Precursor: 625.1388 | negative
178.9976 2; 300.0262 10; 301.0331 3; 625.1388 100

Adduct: [M-H]-
Candidate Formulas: C15H34Cl2F2N8O10S (-0.5 ppm), C23H29Cl2F4N8O2P (-0.6 ppm), C41H23FN2O2S (-0.6 ppm), C31H35ClF3O2PS2 (+0.6 ppm), C27H30O17 (-3.6 ppm); 558 CHNOPSFCl formulas within 5 ppm
Formula: C27H30O17
Fragments: 301.0331 C15H9O7-; 300.0262 C15H8O7-
Class: Phenylpropanoids and polyketides > Flavonoids > Flavonoid glycosides
Np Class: Shikimates and Phenylpropanoids; Flavonoids; Flavonols
Smiles: O=c1c(OC2OC(CO)C(O)C(O)C2OC2OC(CO)C(O)C(O)C2O)c(-c2ccc(O)c(O)c2)oc2cc(O)cc(O)c12
Name: Baimaside
Instrument: Orbitrap ID-X
Collision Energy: NCE 20%
